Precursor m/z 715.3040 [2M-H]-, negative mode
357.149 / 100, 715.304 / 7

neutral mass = 358.1562
formula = C16H26N2O5S
instrument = Bruker timsTOF Pro 2
collision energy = stepped 20/40/60 eV
ccs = 272.4
